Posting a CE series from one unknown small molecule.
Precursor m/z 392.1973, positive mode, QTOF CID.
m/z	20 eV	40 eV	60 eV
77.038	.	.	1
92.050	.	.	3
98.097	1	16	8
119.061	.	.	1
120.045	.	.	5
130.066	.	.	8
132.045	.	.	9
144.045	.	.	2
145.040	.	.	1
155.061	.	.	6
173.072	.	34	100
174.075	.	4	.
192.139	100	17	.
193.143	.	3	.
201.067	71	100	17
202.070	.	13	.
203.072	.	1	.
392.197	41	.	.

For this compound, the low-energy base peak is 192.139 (C12H18NO+) and the high-energy base peak is 173.072 (C10H9N2O+).
Which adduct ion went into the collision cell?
[M+H]+
Which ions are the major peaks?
201.067 C11H9N2O2+, 192.139 C12H18NO+, 173.072 C10H9N2O+, 98.097 C6H12N+
Molecular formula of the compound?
C23H25N3O3
2D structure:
O=C(CCc1nc2ccccc2c(=O)[nH]1)N1CCC(COc2ccccc2)CC1
Best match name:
2-{3-oxo-3-[4-(phenoxymethyl)piperidin-1-yl]propyl}-3,4-dihydroquinazolin-4-one
